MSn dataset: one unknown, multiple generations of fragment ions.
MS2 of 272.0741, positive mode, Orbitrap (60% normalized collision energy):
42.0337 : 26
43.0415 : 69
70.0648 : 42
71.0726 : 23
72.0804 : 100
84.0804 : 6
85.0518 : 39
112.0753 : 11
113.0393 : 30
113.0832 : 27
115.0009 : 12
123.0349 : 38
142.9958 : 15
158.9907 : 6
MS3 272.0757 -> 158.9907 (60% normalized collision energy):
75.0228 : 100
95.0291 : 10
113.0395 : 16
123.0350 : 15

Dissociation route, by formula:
C12H15FNO3S+ -(C6H11NO)-> C6H4FO2S+
ADDUCT: [M+H]+
FORMULA: C12H14FNO3S
SMILES: O=C(CS(=O)(=O)c1ccc(F)cc1)N1CCCC1
